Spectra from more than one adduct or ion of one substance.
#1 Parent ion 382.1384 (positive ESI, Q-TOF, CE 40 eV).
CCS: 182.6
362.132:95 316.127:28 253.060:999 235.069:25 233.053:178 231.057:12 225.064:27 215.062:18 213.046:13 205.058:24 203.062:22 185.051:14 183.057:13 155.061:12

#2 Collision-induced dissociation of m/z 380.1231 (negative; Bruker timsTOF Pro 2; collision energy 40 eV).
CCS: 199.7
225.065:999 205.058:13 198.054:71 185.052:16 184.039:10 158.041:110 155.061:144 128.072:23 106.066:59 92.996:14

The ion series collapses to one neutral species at 381.1311 from 382.1384 as [M+H]+; 381.1304 from 380.1231 as [M-H]-.
What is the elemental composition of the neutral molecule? C18H18F3N3O3
Note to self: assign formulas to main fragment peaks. from the [M-H]- precursor, 225.065 C11H8F3N2-; 155.061 C10H7N2-; 106.066 C7H8N-
Which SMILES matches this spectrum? Cc1ccccc1-n1ncc(C(=O)N2CCC(C)(C(=O)O)C2)c1C(F)(F)F
